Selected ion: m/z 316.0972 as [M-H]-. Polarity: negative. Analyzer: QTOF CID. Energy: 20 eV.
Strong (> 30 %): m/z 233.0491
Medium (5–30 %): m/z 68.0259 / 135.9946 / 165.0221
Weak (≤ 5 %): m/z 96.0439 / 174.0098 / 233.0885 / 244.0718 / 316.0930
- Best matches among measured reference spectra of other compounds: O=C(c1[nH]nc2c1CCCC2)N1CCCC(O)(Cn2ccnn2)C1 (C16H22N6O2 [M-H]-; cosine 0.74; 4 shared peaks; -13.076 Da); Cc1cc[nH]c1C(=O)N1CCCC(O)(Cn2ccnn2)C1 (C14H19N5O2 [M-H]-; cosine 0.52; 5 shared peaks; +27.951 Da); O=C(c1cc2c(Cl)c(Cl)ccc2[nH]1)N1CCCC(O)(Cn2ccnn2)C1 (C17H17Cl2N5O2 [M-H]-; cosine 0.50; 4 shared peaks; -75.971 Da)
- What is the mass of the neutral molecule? 317.1043
- Which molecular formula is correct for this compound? C15H16ClN5O
- Structure, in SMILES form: N#Cc1ccc(N2CCCC(O)(Cn3ccnn3)C2)cc1Cl
